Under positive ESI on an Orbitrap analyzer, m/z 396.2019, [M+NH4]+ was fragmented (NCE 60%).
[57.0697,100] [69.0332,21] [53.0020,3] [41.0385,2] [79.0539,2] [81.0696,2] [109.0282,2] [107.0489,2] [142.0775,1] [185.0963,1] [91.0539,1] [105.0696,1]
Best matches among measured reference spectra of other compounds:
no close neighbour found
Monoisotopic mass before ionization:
378.1679
Formula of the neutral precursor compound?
C20H26O7
Annotate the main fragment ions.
69.0332 C4H5O+, 57.0697 C4H9+
Natural-product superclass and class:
Terpenoids; Sesquiterpenoids
Structure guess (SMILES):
C=C1C(=O)OC2C1CC(=O)C(C)C(O)(C(=O)C=CC)C2OC(=O)C(C)CC
Literature-reported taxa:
Ratibida columnifera
